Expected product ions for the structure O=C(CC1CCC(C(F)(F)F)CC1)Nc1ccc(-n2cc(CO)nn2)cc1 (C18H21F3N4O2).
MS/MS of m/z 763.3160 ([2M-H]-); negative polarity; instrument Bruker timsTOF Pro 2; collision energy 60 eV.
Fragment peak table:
161.0737:13 323.1379:36 381.1543:100[C18H20F3N4O2-]
